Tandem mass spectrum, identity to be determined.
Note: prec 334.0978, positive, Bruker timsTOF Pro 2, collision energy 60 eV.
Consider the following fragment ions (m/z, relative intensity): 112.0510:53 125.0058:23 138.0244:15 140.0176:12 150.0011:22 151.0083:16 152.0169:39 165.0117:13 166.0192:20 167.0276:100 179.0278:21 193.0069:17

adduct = [M+H]+
formula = C14H15N5O3S
smiles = CCOc1ccc2nc(NC(=O)Cn3ncn(C)c3=O)sc2c1
